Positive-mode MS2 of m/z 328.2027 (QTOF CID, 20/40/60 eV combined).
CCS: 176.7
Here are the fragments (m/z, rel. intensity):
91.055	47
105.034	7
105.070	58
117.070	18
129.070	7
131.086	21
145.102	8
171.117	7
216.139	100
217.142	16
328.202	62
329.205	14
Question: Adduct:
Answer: [M+H]+
Question: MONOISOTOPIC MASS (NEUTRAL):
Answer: 327.1947
Question: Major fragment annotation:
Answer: 216.139 C14H18NO+, 131.086 C10H11+, 117.070 C9H9+, 105.070 C8H9+, 91.055 C7H7+
Question: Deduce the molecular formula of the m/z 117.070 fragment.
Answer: C9H9+
Question: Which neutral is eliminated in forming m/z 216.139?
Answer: C5H8N2O
Question: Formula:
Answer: C19H25N3O2
Question: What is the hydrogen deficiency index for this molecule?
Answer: 9
Question: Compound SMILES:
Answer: Cc1noc(C)c1NC(=O)N1CCCC(C)(c2ccccc2)CC1
